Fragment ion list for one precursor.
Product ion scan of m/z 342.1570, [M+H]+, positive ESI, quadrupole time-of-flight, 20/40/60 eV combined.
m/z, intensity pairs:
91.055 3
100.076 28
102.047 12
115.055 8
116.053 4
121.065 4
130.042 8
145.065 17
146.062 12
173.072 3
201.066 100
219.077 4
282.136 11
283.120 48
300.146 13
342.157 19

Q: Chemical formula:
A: C17H19N5O3
Q: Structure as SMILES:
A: COc1cccc(-c2cc(-c3nc(C(C)(C)NC(C)=O)no3)[nH]n2)c1
